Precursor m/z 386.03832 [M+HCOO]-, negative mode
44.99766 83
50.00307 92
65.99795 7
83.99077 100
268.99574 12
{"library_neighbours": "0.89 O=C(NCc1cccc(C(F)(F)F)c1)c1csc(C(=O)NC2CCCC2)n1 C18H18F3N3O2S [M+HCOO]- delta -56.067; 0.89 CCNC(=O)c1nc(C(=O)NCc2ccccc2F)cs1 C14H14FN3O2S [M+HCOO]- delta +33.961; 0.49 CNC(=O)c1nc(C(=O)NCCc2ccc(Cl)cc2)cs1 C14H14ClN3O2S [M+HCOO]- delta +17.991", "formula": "C14H13ClFN3O2S", "fragments": "268.99574 C11H7ClFN2OS-; 83.99077 C3H2NS-", "smiles": "CCNC(=O)c1nc(C(=O)NCc2ccc(F)c(Cl)c2)cs1", "instrument": "Orbitrap ID-X", "collision_energy": "NCE 60%"}
